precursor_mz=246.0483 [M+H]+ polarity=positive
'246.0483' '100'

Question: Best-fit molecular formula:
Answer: C9H6F3N3O2
Question: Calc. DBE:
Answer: 7
Question: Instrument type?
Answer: Orbitrap ID-X
Question: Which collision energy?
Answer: NCE 20
